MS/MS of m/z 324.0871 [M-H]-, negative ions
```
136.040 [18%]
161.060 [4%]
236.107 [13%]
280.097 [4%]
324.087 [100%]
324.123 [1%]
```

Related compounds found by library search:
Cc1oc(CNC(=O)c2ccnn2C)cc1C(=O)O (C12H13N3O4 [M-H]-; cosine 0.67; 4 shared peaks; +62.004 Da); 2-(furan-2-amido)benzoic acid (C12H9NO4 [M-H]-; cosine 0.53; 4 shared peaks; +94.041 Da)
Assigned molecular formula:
C18H15NO5
Peak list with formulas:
280.097 C17H14NO3-, 236.107 C16H14NO-, 161.060 C10H9O2-, 136.040 C7H6NO2-
Can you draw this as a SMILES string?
CC1(C(=O)Nc2ccccc2C(=O)O)Cc2ccccc2C(=O)O1
Instrument:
Orbitrap ID-X
Which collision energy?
NCE 20%
